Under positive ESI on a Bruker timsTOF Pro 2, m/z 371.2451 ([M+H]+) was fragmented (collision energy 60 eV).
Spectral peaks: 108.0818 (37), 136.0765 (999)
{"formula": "C21H30N4O2", "fragments": "136.0765 C8H10NO+; 108.0818 C7H10N+", "smiles": "Cc1cc(C(=O)NC2CCCN(C(=O)c3cc(C)n(C)c3C)C2)c(C)n1C"}
